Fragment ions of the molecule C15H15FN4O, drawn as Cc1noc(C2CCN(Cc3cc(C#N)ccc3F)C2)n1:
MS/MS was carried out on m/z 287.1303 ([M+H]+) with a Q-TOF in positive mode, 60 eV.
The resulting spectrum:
(81.014,4)
(83.028,8)
(107.030,100) <C7H4F+>
(108.027,19)
(114.034,3) <C8H4N+>
(134.040,99) <C8H5FN+>
Collision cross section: 169.7
